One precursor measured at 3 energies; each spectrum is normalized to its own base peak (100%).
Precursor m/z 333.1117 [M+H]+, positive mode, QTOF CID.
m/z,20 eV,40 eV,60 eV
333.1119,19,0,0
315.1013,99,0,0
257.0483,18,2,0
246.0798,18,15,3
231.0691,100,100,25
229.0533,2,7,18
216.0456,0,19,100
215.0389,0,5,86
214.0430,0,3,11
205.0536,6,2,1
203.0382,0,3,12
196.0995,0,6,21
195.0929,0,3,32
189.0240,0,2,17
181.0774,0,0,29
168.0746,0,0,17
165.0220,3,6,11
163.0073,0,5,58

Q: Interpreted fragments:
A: 315.1013 C16H16ClN4O+; 246.0798 C13H13ClN3+; 231.0691 C13H12ClN2+; 229.0533 C13H10ClN2+; 215.0389 C12H8ClN2+; 214.0430 C13H9ClN+; 203.0382 C11H8ClN2+; 196.0995 C13H12N2+
Q: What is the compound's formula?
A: C16H17ClN4O2
Q: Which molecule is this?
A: 4-chloro-2-{3-hydroxy-3-[(3-methyl-1,2,4-oxadiazol-5-yl)methyl]piperidin-1-yl}benzonitrile
Q: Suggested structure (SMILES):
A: Cc1noc(CC2(O)CCCN(c3cc(Cl)ccc3C#N)C2)n1
